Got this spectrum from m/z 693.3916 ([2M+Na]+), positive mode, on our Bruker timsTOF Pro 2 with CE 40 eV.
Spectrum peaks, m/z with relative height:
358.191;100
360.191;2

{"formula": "C18H26FN3O2", "fragments": "358.191 C18H26FN3NaO2+"}
